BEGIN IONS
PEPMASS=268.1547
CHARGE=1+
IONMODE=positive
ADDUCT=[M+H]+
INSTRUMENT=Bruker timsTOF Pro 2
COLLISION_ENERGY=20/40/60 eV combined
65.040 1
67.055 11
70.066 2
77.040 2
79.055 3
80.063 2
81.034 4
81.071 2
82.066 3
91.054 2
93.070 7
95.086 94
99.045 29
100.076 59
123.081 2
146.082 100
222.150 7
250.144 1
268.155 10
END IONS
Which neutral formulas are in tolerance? C14H21NO4 (+1.4 ppm), C8H22N5O3P (+5.2 ppm), C12H18FN5O (-7.9 ppm); 11 CHNOPSFCl formulas within 10 ppm
From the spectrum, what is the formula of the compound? C14H21NO4
Note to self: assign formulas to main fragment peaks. 146.082 C6H12NO3+, 100.076 C5H10NO+, 95.086 C7H11+
Neutral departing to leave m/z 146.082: C8H10O
Can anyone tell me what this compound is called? 4-[2-(cyclohex-1-en-1-yl)acetamido]oxane-4-carboxylic acid
Give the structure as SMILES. O=C(CC1=CCCCC1)NC1(C(=O)O)CCOCC1
